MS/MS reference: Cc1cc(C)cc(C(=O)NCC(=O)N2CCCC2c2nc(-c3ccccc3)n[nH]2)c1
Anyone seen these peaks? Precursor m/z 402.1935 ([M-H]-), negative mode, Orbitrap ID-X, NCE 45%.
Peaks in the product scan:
[41.998:2]
[144.081:3]
[184.088:14]
[188.071:11]
[196.088:16]
[205.098:7]
[213.114:100]
